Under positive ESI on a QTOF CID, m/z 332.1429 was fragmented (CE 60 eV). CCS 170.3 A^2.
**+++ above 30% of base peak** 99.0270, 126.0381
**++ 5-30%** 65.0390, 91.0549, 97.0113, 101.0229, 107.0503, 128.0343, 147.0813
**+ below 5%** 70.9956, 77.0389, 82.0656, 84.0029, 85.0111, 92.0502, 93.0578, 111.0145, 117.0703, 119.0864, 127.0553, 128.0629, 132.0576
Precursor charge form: [M+H]+
MONOISOTOPIC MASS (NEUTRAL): 331.1354
Identify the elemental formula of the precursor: C17H22N3O2S+
Ion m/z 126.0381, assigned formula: C6H8NS+
Is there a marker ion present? 107.0503 = hydroxybenzyl; 91.0549 = benzyl/tropylium
Empirical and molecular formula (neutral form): C17H21N3O2S
Can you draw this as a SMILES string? n1cc(CC)sc1CNC(=O)NCCc1ccc2c(c1)CCO2
